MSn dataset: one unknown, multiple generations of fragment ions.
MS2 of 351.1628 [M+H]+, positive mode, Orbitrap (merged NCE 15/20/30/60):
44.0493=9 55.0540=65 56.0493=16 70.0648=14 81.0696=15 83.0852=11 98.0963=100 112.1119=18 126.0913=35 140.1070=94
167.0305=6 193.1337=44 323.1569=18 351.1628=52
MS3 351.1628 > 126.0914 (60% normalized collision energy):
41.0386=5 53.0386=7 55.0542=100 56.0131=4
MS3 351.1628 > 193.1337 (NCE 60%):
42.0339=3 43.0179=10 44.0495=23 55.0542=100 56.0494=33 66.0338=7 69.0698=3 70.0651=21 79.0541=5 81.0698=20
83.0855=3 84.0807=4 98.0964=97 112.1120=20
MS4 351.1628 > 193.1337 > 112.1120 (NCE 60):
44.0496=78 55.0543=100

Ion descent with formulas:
C17H21F2N4O2+ -(C10H9F2N3O)-> C7H12NO+
Determine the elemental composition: C17H20F2N4O2
Assigned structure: CC1CCCCN1C(=O)Cn1cc(COc2cc(F)cc(F)c2)nn1
